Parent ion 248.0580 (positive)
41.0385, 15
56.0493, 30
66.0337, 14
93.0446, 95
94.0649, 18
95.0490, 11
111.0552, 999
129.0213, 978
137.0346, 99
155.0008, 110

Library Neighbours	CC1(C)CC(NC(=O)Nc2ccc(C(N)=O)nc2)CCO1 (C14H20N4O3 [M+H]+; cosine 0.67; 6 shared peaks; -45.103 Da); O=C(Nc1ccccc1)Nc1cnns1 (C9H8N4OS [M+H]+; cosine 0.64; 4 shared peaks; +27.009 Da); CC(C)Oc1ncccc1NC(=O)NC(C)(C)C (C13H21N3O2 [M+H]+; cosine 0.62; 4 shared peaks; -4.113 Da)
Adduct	[M+H]+
Neutral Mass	247.0512
Formula	C12H10ClN3O
Class	Organoheterocyclic compounds > Pyridines and derivatives > Halopyridines
Smiles	O=C(Nc1ccccc1)Nc1ccnc(Cl)c1
Name	Forchlorfenuron
Instrument	Orbitrap ID-X
Collision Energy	NCE 60%
